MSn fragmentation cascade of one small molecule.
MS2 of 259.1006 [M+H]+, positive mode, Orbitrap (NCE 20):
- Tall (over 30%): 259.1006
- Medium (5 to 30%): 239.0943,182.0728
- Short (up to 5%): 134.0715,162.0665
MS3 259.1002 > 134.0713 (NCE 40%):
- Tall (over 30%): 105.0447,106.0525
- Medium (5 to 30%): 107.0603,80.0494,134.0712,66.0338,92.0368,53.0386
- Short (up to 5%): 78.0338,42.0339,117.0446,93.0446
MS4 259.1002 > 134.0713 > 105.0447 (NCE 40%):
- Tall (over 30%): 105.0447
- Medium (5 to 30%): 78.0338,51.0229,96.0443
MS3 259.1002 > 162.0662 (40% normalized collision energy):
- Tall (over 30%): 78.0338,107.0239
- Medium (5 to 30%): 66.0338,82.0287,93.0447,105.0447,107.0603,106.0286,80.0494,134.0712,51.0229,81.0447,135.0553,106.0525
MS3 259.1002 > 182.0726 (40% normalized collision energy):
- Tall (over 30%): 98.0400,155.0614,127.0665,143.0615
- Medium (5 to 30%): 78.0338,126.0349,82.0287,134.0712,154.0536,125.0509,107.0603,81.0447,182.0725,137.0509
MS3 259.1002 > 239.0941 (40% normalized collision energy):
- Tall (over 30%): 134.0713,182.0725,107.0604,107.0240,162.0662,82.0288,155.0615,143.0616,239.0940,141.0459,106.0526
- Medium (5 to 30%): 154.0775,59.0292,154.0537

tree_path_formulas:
C10H13F2N4O2+ -(C3H5F2NO2)-> C7H8N3+ -(CH3N)-> C6H5N2+
C10H13F2N4O2+ -(C2H4FNO)-> C8H9FN3O+
C10H13F2N4O2+ -(FH)-> C10H12FN4O2+
Q: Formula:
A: C10H12F2N4O2
Q: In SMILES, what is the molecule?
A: Cn1c(NCC(C)(F)F)c(C#N)c(=O)n(C)c1=O
